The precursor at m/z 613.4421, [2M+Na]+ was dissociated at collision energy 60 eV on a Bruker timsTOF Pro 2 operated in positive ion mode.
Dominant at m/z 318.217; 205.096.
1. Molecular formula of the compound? C16H29N3O2
2. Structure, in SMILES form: CC1CC(C)CN(C(=O)NCCC(=O)N2CCCCC2)C1
